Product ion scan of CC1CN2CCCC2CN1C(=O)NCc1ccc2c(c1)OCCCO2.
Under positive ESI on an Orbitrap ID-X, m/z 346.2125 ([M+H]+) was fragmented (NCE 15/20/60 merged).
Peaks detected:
LARGE (above 30% of base peak): 141.138 [C8H17N2+]. MEDIUM (5-30%): 84.081 [C5H10N+], 124.112 [C8H14N+]. SMALL (below 5%): 135.044 [C8H7O2+], 139.123 [C8H15N2+], 163.075 [C10H11O2+].
